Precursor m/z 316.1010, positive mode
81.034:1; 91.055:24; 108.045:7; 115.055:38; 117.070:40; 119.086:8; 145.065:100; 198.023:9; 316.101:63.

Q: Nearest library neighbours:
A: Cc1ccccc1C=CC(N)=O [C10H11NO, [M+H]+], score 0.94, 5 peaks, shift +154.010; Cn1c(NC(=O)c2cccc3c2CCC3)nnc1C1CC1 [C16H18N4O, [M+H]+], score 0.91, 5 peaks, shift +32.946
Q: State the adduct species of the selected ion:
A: [M+H]+
Q: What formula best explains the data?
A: C17H17NO3S
Q: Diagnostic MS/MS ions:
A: 91.055 = benzyl/tropylium
Q: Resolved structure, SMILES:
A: CS(=O)(=O)c1ccc(NC(=O)c2ccc3c(c2)CCC3)cc1
Q: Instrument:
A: Bruker timsTOF Pro 2
Q: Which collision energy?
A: 20/40/60 eV combined
Q: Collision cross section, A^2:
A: 183.4
